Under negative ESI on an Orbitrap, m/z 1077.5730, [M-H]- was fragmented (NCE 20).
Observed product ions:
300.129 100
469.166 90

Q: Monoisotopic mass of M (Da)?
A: 1078.5798
Q: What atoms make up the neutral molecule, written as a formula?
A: C51H82N8O17
Q: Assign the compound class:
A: Carboxylic acids and derivatives / Amino acids, peptides, and analogues
Q: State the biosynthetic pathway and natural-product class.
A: Amino acids and Peptides; Oligopeptides; Cyclic peptides
Q: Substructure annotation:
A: amide; lactam; phenol; alcohol; benzene ring; pyrrolidine; long alkyl chain
Q: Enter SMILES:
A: CCC(C)CC(C)CCCCCCCCC(=O)NC1CC(O)C(O)NC(=O)C2C(O)C(C)CN2C(=O)C(C(O)CC(N)=O)NC(=O)C(C(O)C(O)c2ccc(O)cc2)NC(=O)C2CC(O)CN2C(=O)C(C(C)O)NC1=O
Q: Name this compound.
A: Pneumocandin A0
Q: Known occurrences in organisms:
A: Glarea lozoyensis
